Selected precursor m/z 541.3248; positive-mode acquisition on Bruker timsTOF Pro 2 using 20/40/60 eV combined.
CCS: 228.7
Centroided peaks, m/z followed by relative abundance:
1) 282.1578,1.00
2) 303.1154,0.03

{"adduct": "[2M+Na]+", "formula": "C15H21N3O", "precursor_ion": "C30H42N6NaO2+", "fragments": "282.1578 C15H21N3NaO+", "rdbe": "7"}
